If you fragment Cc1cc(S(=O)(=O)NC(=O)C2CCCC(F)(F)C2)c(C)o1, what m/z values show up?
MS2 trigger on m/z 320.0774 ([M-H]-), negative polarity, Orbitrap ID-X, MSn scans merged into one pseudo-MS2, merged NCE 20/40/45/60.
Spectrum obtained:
mz | Relative | annotation
----- | ----- | -----
320.0774 | 999 | C13H16F2NO4S-
300.0709 | 113 | C13H15FNO4S-
174.0229 | 224 | C6H8NO3S-
142.0669 | 54 | C7H9FNO-
120.0453 | 42 | C7H6NO-
93.0346 | 364 | C6H5O-
79.9811 | 700 | H2NO2S-
63.9624 | 234 | O2S-
61.9705 | 460 | NOS-
51.0239 | 47 | C4H3-
41.9983 | 337 | CNO-
41.0031 | 69 | C2HO-
